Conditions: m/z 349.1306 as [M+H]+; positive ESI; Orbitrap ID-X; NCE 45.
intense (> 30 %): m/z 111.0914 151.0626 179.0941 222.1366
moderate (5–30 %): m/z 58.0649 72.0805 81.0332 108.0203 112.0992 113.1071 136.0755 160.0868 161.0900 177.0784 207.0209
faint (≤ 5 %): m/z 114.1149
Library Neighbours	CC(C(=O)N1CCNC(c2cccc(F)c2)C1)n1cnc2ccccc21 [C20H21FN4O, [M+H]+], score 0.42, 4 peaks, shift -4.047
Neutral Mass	348.1241
Formula	C18H21ClN2O3
Fragments	222.1366 C12H18N2O2+, 207.0209 C11H8ClO2+, 136.0755 C8H10NO+, 112.0992 C6H12N2+, 111.0914 C6H11N2+, 81.0332 C5H5O+, 72.0805 C4H10N+, 58.0649 C3H8N+
Smiles	CCN1CCN(C(=O)c2ccc(COc3cccc(Cl)c3)o2)CC1
